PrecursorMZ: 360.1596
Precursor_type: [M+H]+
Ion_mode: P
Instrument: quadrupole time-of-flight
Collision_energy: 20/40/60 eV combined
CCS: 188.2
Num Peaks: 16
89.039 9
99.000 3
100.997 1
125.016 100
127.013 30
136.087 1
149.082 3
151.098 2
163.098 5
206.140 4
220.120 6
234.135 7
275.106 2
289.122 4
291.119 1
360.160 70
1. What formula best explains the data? C18H22ClN5O
2. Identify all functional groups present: lactam; benzene ring; piperazine; pyrimidine; aryl chloride
3. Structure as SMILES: CCN(Cc1ccccc1Cl)c1cc(N2CCN(C)C(=O)C2)ncn1
4. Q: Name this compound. 4-(6-{[(2-chlorophenyl)methyl](ethyl)amino}pyrimidin-4-yl)-1-methylpiperazin-2-one
